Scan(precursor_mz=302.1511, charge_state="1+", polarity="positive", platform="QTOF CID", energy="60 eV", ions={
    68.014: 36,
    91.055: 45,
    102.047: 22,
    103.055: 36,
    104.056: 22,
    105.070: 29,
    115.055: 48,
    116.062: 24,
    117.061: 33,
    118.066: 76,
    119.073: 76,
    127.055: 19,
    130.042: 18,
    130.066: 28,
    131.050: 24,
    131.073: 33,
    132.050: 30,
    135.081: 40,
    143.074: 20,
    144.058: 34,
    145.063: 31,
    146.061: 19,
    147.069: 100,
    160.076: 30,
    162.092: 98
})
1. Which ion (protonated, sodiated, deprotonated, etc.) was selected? [M+H]+
2. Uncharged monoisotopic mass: 301.1426
3. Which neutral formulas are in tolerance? C14H24NO4P (-1.6 ppm), C8H21ClFN7O2 (+3.0 ppm), C16H19N3O3 (+3.9 ppm), C11H17F2N7O (-8.1 ppm); 30 CHNOPSFCl formulas within 10 ppm
4. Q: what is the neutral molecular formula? C16H19N3O3
5. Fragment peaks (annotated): 162.092 C10H12NO+, 147.069 C9H9NO+, 119.073 C8H9N+, 118.066 C8H8N+, 115.055 C9H7+
6. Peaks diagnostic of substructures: 91.055 = benzyl/tropylium
7. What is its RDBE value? 9
8. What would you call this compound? 6-(7-methoxy-1,2,3,4-tetrahydroisoquinolin-2-yl)-2-(methoxymethyl)pyrimidin-4-ol
9. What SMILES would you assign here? COCc1nc(O)cc(N2CCc3ccc(OC)cc3C2)n1
